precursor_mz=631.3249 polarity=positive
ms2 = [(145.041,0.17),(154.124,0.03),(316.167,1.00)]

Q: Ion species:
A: [2M+H]+
Q: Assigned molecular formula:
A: C17H21N3O3
Q: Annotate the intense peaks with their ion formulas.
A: 316.167 C17H22N3O3+, 145.041 C8H5N2O+
Q: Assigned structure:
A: O=C(c1cc2cccnc2[nH]1)N1CC(O)CC2(CCOCC2)C1
Q: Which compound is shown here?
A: 2-{1H-pyrrolo[2,3-b]pyridine-2-carbonyl}-9-oxa-2-azaspiro[5.5]undecan-4-ol
Q: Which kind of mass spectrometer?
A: Bruker timsTOF Pro 2
Q: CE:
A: 20/40/60 eV combined
Q: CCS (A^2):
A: 243.0
